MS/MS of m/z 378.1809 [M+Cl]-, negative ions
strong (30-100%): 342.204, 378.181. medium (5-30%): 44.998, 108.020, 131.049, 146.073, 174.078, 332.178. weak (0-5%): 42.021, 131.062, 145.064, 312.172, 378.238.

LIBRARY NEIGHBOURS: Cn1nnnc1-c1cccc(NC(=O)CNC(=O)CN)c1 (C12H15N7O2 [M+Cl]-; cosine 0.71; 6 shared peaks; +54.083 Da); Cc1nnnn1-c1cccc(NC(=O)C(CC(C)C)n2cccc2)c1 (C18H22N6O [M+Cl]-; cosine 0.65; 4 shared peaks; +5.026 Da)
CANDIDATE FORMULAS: C17H25N7O (-1.6 ppm), C12H25F4N7 (+2.2 ppm), C19H28F3NO (-2.3 ppm), C19H34ClNS (+4.2 ppm); 11 CHNOPSFCl formulas within 5 ppm
FORMULA: C17H25N7O
NEUTRAL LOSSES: ClH (hydrogen chloride) to 342.204
RDBE: 9
SMILES: C1CC(C)CCN1CCNC(=O)Nc1cccc(-n2nnnc2C)c1
INSTRUMENT: Orbitrap ID-X, MSn scans merged into one pseudo-MS2
COLLISION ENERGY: NCE 15/20/40/60 merged
